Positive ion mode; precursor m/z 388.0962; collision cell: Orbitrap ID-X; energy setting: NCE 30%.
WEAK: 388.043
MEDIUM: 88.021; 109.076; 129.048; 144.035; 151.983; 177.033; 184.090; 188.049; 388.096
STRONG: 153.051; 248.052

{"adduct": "[M+H]+", "neutral_mass": "387.0887", "formula": "C16H19F2N3O2S2", "fragments": "248.052 C8H14N3O2S2+; 188.049 C6H10N3O2S+; 184.090 C8H14N3S+; 153.051 C9H7F2+; 151.983 C3H6NO2S2+", "smiles": "Cc1nc(S(=O)(=O)N2CCSC(c3cc(F)ccc3F)CC2)cn1C"}
